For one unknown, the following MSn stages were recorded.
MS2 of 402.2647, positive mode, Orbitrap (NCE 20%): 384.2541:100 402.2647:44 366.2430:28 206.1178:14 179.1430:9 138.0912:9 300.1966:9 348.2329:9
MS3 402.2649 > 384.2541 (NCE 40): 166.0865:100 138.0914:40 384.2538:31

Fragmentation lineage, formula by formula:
C24H36NO4+ -(H2O)-> C24H34NO3+
ADDUCT	[M+H]+
FORMULA	C24H35NO4
NP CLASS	Alkaloids; Pseudoalkaloids; Cytochalasan alkaloids
SMILES	CC1=CC2C=C(C)C(C)C3C(CC(C)C)NC(=O)C23C(=O)C=CC(O)C(O)CC1
NAME	Aspochalasin D
REPORTED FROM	Aspergillus microcysticus, Aspergillus flavipes, Aspergillus neoniveus
